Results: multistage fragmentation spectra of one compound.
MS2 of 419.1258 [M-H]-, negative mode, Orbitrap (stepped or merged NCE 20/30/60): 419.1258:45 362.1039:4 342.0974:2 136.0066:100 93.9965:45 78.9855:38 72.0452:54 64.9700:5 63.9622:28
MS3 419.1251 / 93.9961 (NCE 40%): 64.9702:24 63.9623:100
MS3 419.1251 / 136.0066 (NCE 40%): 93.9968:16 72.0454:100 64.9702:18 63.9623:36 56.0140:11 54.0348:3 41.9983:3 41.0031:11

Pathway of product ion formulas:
C18H22F3N2O4S-, minus C17H18F3NO2 gives CH4NO2S-
C18H22F3N2O4S-, minus C15H16F3NO gives C3H6NO3S-
What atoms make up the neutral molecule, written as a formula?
C18H23F3N2O4S
Structure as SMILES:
CNC(=O)CS(=O)(=O)C1CCN(C(=O)CCc2ccc(C(F)(F)F)cc2)CC1
